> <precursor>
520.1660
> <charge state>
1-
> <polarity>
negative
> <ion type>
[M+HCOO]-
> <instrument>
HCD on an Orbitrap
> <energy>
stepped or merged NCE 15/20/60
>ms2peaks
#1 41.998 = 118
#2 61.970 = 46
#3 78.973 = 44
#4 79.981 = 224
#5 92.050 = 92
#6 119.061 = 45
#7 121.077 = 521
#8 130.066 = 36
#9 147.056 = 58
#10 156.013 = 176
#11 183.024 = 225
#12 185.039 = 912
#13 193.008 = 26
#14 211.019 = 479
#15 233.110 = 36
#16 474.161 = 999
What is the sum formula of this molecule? C25H25N5O3S. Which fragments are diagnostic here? 41.998 = cyanate. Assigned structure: NS(=O)(=O)c1cccc(CNC(=O)NCc2cn(Cc3ccccc3)nc2-c2ccccc2)c1.
